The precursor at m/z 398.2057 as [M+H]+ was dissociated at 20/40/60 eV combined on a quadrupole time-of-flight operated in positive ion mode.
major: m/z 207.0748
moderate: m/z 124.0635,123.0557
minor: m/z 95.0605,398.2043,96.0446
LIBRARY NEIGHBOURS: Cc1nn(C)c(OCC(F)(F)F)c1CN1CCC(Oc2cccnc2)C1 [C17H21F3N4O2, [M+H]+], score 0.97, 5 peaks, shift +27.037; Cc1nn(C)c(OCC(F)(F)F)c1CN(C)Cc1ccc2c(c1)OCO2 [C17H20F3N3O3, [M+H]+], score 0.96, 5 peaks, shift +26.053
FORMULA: C20H26F3N3O2
PRECURSOR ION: C20H27F3N3O2+
FRAGMENTS: 207.0748 C8H10F3N2O+, 124.0635 C6H8N2O+, 123.0557 C6H7N2O+
SMILES: Cc1nn(C)c(OCC(F)(F)F)c1CN1CCC(OCc2ccccc2)CC1
